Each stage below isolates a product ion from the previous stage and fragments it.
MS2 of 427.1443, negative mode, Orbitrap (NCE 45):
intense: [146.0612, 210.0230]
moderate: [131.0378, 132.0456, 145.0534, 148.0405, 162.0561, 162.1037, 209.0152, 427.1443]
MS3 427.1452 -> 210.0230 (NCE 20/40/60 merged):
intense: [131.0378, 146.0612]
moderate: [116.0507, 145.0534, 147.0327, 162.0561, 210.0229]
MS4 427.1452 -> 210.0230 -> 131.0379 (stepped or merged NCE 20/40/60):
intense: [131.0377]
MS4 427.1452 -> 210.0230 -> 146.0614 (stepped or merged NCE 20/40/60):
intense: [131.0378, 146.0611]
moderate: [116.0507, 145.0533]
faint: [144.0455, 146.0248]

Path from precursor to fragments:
C21H23N4O4S- -(C12H15N3O)-> C9H8NO3S- -(CH3O2S)-> C8H5NO-
C21H23N4O4S- -(C12H15N3O)-> C9H8NO3S- -(O2S)-> C9H8NO-
Which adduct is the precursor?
[M-H]-
Elemental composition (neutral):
C21H24N4O4S
Which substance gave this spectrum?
1-METHYL-5-{3-OXO-3-[4-(PYRIDIN-2-YL)PIPERAZIN-1-YL]PROPANESULFONYL}-2,3-DIHYDRO-1H-INDOL-2-ONE
Structure, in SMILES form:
CN1C(=O)Cc2cc(S(=O)(=O)CCC(=O)N3CCN(c4ccccn4)CC3)ccc21
